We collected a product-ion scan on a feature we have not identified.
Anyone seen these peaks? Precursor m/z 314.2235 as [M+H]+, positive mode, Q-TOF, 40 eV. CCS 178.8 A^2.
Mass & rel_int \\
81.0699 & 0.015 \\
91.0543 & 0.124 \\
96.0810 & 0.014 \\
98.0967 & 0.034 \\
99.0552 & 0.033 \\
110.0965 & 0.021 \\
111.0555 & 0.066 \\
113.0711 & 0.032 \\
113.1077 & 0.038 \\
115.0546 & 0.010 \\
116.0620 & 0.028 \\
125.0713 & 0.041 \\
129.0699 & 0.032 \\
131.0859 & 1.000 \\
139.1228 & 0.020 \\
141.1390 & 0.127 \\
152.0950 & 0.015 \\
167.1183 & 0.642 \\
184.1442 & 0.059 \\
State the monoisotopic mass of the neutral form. 313.2154. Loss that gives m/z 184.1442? C10H10. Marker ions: 91.0543 = benzyl/tropylium. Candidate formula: C19H27N3O. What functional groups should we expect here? tertiary amine, urea, benzene ring, pyrrolidine. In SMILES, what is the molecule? CN1C2CCC1CN(C(=O)NC1CCCc3ccccc31)CC2.
